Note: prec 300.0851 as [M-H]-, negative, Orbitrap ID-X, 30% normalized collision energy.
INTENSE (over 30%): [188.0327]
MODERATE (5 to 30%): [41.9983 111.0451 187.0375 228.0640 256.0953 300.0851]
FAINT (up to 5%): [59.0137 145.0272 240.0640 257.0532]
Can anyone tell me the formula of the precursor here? C14H13F3NO3-. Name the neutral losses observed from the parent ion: CO2 (carbon dioxide) to 256.0953. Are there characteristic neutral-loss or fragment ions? 59.0137 = acetate or sugar cross-ring ion; 41.9983 = cyanate. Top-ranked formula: C14H14F3NO3. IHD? 7. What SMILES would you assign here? O=C(O)CC1(NC(=O)c2cccc(C(F)(F)F)c2)CCC1.
